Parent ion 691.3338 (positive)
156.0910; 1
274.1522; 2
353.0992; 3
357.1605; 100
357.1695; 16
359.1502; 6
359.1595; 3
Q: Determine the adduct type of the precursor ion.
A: [2M+Na]+
Q: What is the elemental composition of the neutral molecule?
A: C18H26N2O2S
Q: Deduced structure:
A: CC(NC(=O)C(c1ccccc1)N1CCSCC1)C1CCCO1
Q: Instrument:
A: Bruker timsTOF Pro 2
Q: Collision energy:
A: 40 eV
